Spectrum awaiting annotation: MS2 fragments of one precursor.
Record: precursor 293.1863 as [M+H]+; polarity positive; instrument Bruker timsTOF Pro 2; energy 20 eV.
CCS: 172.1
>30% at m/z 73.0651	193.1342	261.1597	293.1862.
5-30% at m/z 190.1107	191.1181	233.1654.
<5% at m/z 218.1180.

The [M+H]+ assignment implies a neutral mass of 293.1863 - 1.0073 = 292.1790 Da.
Searched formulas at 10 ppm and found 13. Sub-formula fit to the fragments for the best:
C16H24N2O3 +1.1 ppm, 100%
C10H25N6O2P +4.7 ppm, 100%
C9H21FN8O2 +6.4 ppm, 100%
Fragment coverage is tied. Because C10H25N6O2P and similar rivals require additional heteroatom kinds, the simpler C16H24N2O3 is chosen (+1.1 ppm; RDBE 6).
Sub-formulas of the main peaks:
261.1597 C15H21N2O2+, loss of methanol (CH4O)
233.1654 C14H21N2O+, loss of C2H4O2
218.1180 C13H16NO2+, loss of C3H9NO
193.1342 C11H17N2O+, loss of C5H8O2
191.1181 C11H15N2O+, loss of C5H10O2
190.1107 C11H14N2O+, loss of C5H11O2
73.0651 C4H9O+, loss of C12H16N2O2
Fragment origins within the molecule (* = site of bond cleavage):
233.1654 *c1ccccc1N1CCN(C(=O)C(*)(C)C)CC1
193.1342 *N1CCN(c2ccccc2OC)CC1
191.1181 *N1CCN(c2ccccc2OC)CC1
190.1107 *N1CCN(c2ccccc2OC)CC1
Structure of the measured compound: 2-methoxy-1-[4-(2-methoxyphenyl)piperazin-1-yl]-2-methylpropan-1-one, C16H24N2O3, COc1ccccc1N1CCN(C(=O)C(C)(C)OC)CC1.
